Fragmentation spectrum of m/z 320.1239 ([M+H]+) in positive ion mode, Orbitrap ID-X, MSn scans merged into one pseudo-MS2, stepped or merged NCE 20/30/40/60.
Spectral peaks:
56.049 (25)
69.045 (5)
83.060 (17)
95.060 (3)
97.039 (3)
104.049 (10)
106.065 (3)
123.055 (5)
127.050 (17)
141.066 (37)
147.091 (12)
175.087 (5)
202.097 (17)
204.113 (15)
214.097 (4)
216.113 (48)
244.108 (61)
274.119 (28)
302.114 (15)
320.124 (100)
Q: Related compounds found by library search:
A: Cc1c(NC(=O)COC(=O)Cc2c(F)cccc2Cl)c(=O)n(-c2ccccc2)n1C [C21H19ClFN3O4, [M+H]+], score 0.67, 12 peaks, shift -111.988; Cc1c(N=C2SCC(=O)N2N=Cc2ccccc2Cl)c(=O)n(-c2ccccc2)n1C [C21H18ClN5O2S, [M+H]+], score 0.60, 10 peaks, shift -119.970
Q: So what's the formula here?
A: C15H17N3O5
Q: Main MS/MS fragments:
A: 302.114 C15H16N3O4+, 274.119 C14H16N3O3+, 244.108 C13H14N3O2+, 216.113 C12H14N3O+, 204.113 C11H14N3O+, 202.097 C11H12N3O+, 147.091 C9H11N2+, 83.060 C4H7N2+
Q: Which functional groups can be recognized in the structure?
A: carboxylic acid, amide, benzene ring, pyrazole
Q: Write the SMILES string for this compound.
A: Cc1c(NC(=O)COCC(=O)O)c(=O)n(-c2ccccc2)n1C
